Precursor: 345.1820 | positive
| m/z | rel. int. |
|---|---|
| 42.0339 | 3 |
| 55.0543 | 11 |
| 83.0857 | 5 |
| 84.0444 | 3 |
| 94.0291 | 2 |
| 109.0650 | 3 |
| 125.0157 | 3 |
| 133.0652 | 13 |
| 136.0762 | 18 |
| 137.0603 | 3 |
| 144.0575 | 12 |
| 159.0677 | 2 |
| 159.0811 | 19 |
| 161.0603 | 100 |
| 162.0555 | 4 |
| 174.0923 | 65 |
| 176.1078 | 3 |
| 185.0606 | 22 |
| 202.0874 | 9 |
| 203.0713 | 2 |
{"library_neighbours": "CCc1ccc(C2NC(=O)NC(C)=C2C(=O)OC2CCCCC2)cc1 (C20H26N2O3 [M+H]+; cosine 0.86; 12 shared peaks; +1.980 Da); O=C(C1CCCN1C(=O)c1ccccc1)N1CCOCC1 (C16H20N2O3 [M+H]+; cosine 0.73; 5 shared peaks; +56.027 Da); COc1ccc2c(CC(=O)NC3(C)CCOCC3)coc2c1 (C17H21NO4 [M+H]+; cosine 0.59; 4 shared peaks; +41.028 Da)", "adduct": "[M+H]+", "formula": "C19H24N2O4", "smiles": "N1C(=O)NC(C)=C(C(=O)OC2CCCC2C)C1c1ccc(OC)cc1", "instrument": "Orbitrap ID-X", "collision_energy": "60% (normalized)"}
